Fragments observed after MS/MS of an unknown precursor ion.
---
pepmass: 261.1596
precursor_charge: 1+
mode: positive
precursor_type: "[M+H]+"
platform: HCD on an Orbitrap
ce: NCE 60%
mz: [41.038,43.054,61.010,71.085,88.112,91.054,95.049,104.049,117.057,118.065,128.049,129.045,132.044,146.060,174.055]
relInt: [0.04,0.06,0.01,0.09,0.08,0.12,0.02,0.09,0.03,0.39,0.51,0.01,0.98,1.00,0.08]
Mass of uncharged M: 260.1525. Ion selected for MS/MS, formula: C15H21N2O2+. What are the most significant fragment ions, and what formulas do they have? 146.060 C9H8NO+, 128.049 C9H6N+, 118.065 C8H8N+. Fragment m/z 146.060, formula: C9H8NO+. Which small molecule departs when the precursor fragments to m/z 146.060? C6H13NO. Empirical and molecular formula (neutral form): C15H20N2O2. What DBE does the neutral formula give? 7. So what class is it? Indolyl carboxylic acids and derivatives. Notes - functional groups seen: carboxylic acid, secondary amine, benzene ring, indole. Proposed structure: CC(C)CCNC(C(=O)O)c1c[nH]c2ccccc12.
